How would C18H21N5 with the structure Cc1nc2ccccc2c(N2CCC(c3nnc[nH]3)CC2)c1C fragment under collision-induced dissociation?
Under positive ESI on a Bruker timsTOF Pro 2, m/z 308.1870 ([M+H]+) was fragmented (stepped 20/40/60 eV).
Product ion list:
143.074 <9> <C10H9N+> | 156.081 <3> <C11H10N+> | 157.088 <7> <C11H11N+> | 158.096 <15> <C11H12N+> | 173.108 <5> <C11H13N2+> | 183.092 <7> <C12H11N2+> | 184.099 <5> <C12H12N2+> | 185.108 <21> <C12H13N2+> | 197.107 <5> <C13H13N2+> | 199.123 <5> <C13H15N2+> | 237.137 <2> <C16H17N2+> | 239.154 <4> <C16H19N2+> | 249.138 <3> | 308.188 <100> <C18H22N5+>
CCS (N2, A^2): 175.0
